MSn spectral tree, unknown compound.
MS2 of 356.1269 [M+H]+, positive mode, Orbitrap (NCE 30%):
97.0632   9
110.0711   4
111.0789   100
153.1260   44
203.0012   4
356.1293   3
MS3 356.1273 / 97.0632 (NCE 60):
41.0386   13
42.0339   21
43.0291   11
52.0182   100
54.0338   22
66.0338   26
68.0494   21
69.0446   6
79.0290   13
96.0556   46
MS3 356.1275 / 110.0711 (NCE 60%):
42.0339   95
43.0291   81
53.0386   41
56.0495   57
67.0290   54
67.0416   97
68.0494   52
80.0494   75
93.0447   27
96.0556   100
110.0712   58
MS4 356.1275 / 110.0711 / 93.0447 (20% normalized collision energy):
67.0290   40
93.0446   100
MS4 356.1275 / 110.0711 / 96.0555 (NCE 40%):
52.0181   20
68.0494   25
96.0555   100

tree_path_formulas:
C15H22N3O5S+, minus C10H14O5S gives C5H8N3+, minus H3N gives C5H5N2+
C15H22N3O5S+, minus C10H14O5S gives C5H8N3+, minus CH2 gives C4H6N3+
Question: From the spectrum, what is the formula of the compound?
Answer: C15H21N3O5S
Question: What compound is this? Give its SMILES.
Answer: CCCC(C)c1cc(NS(=O)(=O)c2cc(C(=O)OC)oc2C)n[nH]1
